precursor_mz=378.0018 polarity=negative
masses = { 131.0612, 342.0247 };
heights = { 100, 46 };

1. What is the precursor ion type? [M+Cl]-
2. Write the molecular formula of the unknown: C16H14BrN3O
3. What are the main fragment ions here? 342.0247 C16H13BrN3O-; 131.0612 C8H7N2-
4. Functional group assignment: urea; benzene ring; indole; aryl bromide
5. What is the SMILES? Cc1cc(Br)ccc1NC(=O)Nc1c[nH]c2ccccc12
6. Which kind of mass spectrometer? Orbitrap ID-X, MSn scans merged into one pseudo-MS2
7. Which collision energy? NCE 15/20/40/60 merged
